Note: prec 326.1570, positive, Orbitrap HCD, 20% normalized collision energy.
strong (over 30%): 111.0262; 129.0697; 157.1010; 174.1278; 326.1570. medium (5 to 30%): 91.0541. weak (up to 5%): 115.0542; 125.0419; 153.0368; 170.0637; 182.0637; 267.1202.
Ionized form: [M+H]+. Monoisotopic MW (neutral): 325.1500. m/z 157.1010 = C12H13+. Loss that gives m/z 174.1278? C8H8OS. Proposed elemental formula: C20H23NOS. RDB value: 10. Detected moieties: amide; benzene ring; thiophene. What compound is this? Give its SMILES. Cc1ccsc1CCC(=O)N1CC2(CC(c3ccccc3)C2)C1. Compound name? 3-(3-methylthiophen-2-yl)-1-{6-phenyl-2-azaspiro[3.3]heptan-2-yl}propan-1-one.
